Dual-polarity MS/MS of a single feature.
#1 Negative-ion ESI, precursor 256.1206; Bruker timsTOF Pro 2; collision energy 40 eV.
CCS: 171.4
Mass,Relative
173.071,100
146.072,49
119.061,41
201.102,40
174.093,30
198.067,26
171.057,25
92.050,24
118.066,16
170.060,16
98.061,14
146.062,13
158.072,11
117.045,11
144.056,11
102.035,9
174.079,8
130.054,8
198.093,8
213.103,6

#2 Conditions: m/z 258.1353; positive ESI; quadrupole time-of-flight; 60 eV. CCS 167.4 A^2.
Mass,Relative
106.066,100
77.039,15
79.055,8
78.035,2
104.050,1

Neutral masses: 257.1279 from 256.1206 as [M-H]-, 257.1280 from 258.1353 as [M+H]+.
FORMULA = C13H15N5O
FRAGMENTS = from the [M-H]- precursor, 174.093 C11H12NO-, 146.062 C9H8NO-, 118.066 C8H8N-, 98.061 C5H8NO-, 92.050 C6H6N-
SMILES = O=C(Nc1ccc(Cc2nnn[nH]2)cc1)C1CCC1
